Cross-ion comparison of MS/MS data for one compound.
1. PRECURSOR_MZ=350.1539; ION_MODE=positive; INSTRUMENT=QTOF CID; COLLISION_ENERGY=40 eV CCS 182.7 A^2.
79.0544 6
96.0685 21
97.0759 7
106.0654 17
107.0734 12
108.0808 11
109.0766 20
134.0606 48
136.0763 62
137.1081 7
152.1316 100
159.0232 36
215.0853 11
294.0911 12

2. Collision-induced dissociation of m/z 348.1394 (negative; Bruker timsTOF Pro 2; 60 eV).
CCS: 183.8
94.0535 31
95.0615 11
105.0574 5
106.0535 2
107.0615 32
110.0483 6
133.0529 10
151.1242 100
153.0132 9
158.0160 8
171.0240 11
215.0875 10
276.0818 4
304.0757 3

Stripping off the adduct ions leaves 349.1466 from 350.1539 as [M+H]+; 349.1467 from 348.1394 as [M-H]-.
1. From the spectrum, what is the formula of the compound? C17H23N3O3S
2. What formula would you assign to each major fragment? from the [M-H]- precursor, 151.1242 C9H15N2-, 133.0529 C8H7NO-, 107.0615 C6H7N2-, 95.0615 C5H7N2-, 94.0535 C5H6N2-
3. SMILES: CC(C)Cn1nc(C)c(S(=O)(=O)Nc2ccc3c(c2)COC3)c1C
